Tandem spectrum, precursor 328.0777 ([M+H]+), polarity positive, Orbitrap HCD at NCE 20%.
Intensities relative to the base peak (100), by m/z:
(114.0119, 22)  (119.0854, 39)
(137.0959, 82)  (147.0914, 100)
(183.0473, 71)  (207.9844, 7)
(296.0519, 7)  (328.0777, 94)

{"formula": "C13H17N3O3S2", "smiles": "COCc1nnc(NS(=O)(=O)c2c(C)cc(C)cc2C)s1", "name": "N-[5-(methoxymethyl)-1,3,4-thiadiazol-2-yl]-2,4,6-trimethylbenzenesulfonamide"}
